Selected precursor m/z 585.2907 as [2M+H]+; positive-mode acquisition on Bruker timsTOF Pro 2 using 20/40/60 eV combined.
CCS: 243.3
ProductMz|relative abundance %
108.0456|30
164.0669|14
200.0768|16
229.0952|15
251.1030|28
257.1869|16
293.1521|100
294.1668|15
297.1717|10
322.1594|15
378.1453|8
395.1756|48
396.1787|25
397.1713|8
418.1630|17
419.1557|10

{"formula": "C15H20N2O4", "fragments": "251.1030 C12H15N2O4+, 229.0952 C13H13N2O2+, 108.0456 C6H6NO+", "smiles": "CC(C)Oc1cncc(C(=O)N2CCC(C(=O)O)CC2)c1"}
